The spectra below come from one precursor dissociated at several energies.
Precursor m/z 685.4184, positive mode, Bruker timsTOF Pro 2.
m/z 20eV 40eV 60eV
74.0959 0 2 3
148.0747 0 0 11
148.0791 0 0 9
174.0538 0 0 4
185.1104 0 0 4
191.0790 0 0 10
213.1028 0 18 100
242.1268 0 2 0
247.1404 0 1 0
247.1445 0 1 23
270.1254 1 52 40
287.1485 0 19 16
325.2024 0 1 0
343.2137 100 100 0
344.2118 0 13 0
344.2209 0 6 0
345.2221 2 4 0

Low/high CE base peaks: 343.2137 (C19H27N4O2+) / 213.1028 (C13H13N2O+).
Adduct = [2M+H]+
Fragments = 343.2137 C19H27N4O2+; 287.1485 C15H19N4O2+; 270.1254 C15H16N3O2+; 247.1445 C14H19N2O2+; 213.1028 C13H13N2O+; 148.0747 C9H10NO+
Formula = C19H26N4O2
Smiles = Cc1cc(C)n(Cc2ccc(C(=O)NCC(=O)NC(C)(C)C)cc2)n1
